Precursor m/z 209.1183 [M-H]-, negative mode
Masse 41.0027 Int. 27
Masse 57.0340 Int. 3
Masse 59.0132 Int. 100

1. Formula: C12H18O3
2. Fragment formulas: 59.0132 C2H3O2-, 41.0027 C2HO-
3. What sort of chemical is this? Fatty Acyls
4. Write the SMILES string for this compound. CCC=CCC1C(=O)CCC1CC(=O)O
5. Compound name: Jasmonic acid
6. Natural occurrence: Vicia faba, Arabidopsis thaliana and 14 more
7. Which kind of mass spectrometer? Orbitrap ID-X
8. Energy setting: NCE 60
